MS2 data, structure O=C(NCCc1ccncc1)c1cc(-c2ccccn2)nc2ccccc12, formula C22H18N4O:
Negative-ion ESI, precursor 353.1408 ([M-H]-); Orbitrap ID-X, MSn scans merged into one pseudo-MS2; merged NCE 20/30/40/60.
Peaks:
above 30% of base peak: 205.0761 [C14H9N2-] | 5-30%: 41.9979 [CNO-] / 92.0500 [C6H6N-] / 204.0684 [C14H8N2-] / 223.0861 / 353.1383 [C22H17N4O-] | below 5%: 103.0298
